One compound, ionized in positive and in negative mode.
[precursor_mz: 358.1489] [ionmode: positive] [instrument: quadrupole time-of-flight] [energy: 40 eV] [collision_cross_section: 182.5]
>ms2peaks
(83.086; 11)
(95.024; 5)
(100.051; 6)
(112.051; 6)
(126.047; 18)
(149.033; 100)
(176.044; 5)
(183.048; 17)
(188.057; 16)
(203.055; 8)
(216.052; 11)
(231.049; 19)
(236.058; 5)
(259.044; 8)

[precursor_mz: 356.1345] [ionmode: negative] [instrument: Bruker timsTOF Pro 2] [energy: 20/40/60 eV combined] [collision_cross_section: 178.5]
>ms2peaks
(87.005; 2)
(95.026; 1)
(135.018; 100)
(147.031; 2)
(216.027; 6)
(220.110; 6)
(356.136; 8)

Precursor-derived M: 357.1416 from 358.1489 as [M+H]+; 357.1418 from 356.1345 as [M-H]-.
{"formula": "C15H18F3N5O2", "fragments": "from the [M+H]+ precursor, 259.044 C9H6F3N4O2+; 231.049 C8H6F3N4O+; 216.052 C9H6N5O2+; 149.033 C5H4F3N2+; 83.086 C6H11+", "smiles": "O=C(Cc1noc(Cn2ccc(C(F)(F)F)n2)n1)NC1CCCCC1", "name": "N-cyclohexyl-2-(5-{[3-(trifluoromethyl)-1H-pyrazol-1-yl]methyl}-1,2,4-oxadiazol-3-yl)acetamide"}
